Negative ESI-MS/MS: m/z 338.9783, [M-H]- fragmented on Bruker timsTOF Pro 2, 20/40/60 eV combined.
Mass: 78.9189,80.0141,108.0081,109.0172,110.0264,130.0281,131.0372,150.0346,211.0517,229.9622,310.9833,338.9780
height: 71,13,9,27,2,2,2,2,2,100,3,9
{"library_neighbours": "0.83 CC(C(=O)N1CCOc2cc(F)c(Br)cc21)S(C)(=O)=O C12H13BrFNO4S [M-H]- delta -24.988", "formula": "C13H10BrFN2O3", "fragments": "229.9622 C8H6BrFNO-, 109.0172 C5H3NO2-, 78.9189 Br-", "diagnostic_ions": "78.9189 = bromide", "smiles": "O=C(Cc1ccon1)N1CCOc2cc(F)c(Br)cc21", "name": "1-(6-bromo-7-fluoro-3,4-dihydro-2H-1,4-benzoxazin-4-yl)-2-(1,2-oxazol-3-yl)ethan-1-one"}
